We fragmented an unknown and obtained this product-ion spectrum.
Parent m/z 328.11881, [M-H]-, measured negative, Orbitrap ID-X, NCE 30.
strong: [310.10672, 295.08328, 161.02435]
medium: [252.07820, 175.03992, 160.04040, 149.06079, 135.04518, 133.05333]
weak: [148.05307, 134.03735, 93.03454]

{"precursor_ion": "C18H18NO5-", "fragments": "175.03992 C10H7O3-; 161.02435 C9H5O3-; 149.06079 C9H9O2-; 135.04518 C8H7O2-; 133.05333 C8H7NO-", "formula": "C18H19NO5", "rdbe": "10", "class": "Cinnamic acids and derivatives / Hydroxycinnamic acids and derivatives", "smiles": "COc1cc(C=CC(=O)NCC(O)c2ccc(O)cc2)ccc1O", "name": "N-trans-Feruloyloctopamine"}
